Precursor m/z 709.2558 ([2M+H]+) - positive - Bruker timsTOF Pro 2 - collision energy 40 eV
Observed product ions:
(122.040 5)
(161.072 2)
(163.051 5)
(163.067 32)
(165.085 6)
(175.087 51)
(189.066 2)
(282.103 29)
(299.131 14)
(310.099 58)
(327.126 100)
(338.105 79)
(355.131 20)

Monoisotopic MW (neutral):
354.1241
What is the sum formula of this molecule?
C17H15FN6O2
Translate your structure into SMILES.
CC(C(=O)Nc1ccc(C(N)=O)cc1)n1nnc(-c2ccc(F)cc2)n1
